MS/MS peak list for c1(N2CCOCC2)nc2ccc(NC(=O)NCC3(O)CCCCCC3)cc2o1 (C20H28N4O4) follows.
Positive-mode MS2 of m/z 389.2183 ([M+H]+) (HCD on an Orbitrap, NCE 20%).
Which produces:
tall (above 30% of base peak): 246.0875 [C12H12N3O3+], 389.2180 [C20H29N4O4+]. medium (5-30%): 126.1276 [C8H16N+], 371.2074 [C20H27N4O3+].
